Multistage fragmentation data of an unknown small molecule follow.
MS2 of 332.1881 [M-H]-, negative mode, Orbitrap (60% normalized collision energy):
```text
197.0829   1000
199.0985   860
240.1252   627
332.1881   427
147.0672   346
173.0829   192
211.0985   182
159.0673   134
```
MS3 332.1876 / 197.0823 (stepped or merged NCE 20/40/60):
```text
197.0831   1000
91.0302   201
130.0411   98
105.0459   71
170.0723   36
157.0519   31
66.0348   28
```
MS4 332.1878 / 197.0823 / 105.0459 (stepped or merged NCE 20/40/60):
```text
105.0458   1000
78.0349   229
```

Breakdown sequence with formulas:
C20H22N5-, minus C9H13N gives C11H9N4-
MolecularFormula: C20H23N5
Q: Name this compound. 2-benzyl-5-{6-methyl-5H-pyrrolo[3,2-d]pyrimidin-4-yl}-octahydropyrrolo[3,4-c]pyrrole
Resolved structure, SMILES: Cc1cc2ncnc(N3CC4CN(Cc5ccccc5)CC4C3)c2[nH]1
